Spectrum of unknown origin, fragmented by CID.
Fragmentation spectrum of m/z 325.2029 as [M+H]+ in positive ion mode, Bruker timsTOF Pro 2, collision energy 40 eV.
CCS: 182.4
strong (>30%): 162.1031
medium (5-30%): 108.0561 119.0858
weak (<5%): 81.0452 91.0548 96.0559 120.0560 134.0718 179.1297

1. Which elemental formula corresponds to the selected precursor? C19H25N4O+
2. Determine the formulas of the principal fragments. 162.1031 C9H12N3+; 119.0858 C9H11+; 108.0561 C5H6N3+
3. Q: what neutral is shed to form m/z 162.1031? C10H13NO
4. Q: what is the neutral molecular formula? C19H24N4O
5. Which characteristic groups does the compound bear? amide; aniline nitrogen; benzene ring; pyrrolidine
6. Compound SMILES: Cc1ccc(C)c(CC(=O)NCC2CCCN2c2cccnn2)c1
7. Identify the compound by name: 2-(2,5-dimethylphenyl)-N-{[1-(pyridazin-3-yl)pyrrolidin-2-yl]methyl}acetamide
